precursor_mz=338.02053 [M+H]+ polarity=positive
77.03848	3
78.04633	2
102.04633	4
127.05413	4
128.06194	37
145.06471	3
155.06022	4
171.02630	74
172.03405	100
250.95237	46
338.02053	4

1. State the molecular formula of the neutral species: C15H16BrNOS
2. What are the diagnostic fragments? 77.03848 = phenyl
3. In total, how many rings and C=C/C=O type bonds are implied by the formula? 8
4. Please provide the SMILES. Brc1cc(CN2CCOCC2)c(-c2ccccc2)s1
5. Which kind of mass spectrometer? Orbitrap ID-X, MSn scans merged into one pseudo-MS2
6. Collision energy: NCE 20/30/40/60 merged
